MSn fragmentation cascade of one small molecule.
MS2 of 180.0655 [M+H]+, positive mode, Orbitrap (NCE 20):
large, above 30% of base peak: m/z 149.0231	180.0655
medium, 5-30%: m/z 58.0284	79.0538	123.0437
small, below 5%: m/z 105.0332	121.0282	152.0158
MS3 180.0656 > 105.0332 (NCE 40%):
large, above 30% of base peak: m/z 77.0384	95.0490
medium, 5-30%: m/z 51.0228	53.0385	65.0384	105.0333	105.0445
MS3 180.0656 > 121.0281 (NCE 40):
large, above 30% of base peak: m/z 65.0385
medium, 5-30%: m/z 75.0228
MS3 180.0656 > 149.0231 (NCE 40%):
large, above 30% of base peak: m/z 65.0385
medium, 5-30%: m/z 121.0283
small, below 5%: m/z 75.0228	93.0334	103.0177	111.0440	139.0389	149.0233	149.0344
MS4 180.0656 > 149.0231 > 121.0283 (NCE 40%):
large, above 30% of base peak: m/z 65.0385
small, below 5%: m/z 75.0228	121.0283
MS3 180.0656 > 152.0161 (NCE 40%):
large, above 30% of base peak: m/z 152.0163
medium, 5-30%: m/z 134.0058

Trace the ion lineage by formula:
C9H10NO3+ -(C2H5NO2)-> C7H5O+
C9H10NO3+ -(C2H5NO)-> C7H5O2+
C9H10NO3+ -(CH5N)-> C8H5O3+ -(CO)-> C7H5O2+
- What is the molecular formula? C9H9NO3
- Which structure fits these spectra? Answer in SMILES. CNC(=O)c1cccc(C(=O)O)c1
- Compound: 3-(methylcarbamoyl)benzoic Acid
